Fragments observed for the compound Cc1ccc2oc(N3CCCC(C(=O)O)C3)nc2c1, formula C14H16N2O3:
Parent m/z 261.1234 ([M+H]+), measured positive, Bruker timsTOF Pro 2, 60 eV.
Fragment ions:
- tall, above 30% of base peak: 77.039 / 79.054 / 91.055 / 104.050 / 107.049 / 161.072 / 187.087
- medium, 5-30%: 92.050 / 94.065 / 132.044 / 133.052 / 134.060 / 146.061 / 147.056 / 147.069 / 148.064 / 149.072 / 150.055 / 159.056 / 160.076
